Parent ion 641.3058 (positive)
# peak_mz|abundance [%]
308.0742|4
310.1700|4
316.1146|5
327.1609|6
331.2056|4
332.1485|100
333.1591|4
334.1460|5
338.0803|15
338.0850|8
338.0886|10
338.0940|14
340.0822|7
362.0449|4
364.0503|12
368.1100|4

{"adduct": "[2M+Na]+", "formula": "C17H19N5O", "name": "N-[1-(2-methylphenyl)-1H-pyrazol-5-yl]-4-(1H-pyrazol-1-yl)butanamide", "smiles": "Cc1ccccc1-n1nccc1NC(=O)CCCn1cccn1", "instrument": "Bruker timsTOF Pro 2", "collision_energy": "20 eV", "ccs": "244.5"}
